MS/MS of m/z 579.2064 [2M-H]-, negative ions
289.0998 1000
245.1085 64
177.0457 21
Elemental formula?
C15H15FN2O3
Identify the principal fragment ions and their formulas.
289.0998 C15H14FN2O3-
Q: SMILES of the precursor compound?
O=C(O)C1CCCN(C(=O)c2cc3c(F)cccc3[nH]2)C1
Instrument:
Bruker timsTOF Pro 2
CE:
40 eV
CCS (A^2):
231.2
